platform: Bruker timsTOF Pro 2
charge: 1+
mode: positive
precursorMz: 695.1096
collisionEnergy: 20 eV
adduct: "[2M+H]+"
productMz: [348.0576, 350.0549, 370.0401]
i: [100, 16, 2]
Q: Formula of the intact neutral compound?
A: C16H14ClN3O2S
Q: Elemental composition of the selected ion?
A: C32H29Cl2N6O4S2+
